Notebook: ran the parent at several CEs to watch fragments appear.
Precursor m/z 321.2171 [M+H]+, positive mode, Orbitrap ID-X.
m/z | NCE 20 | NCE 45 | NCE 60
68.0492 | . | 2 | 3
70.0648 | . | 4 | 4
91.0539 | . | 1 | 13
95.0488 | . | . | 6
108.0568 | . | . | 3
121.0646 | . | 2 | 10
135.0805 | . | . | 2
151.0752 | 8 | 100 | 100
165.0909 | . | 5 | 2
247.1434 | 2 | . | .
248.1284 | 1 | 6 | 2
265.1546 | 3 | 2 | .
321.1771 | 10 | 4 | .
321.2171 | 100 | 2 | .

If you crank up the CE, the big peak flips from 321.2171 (C18H29N2O3+) to 151.0752 (C9H11O2+).
FRAGMENTS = 151.0752 C9H11O2+; 121.0646 C8H9O+; 91.0539 C7H7+
FORMULA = C18H28N2O3
SMILES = COc1cc(CN2CCC(C(=O)NC(C)(C)C)C2)cc(OC)c1
